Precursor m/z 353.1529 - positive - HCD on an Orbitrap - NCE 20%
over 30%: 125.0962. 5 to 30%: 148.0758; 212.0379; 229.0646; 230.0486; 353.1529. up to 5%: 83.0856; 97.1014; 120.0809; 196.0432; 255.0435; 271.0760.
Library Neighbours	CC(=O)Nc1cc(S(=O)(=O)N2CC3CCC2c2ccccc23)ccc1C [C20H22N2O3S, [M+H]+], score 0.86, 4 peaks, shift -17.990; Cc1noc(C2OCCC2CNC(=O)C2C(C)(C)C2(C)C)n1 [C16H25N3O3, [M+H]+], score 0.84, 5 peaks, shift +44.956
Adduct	[M+H]+
Formula	C17H24N2O4S
Rdbe	7
Smiles	C(=O)(c1ccc(S(=O)(=O)NC(=O)C2C(C)(C)C2(C)C)cc1)N(C)C
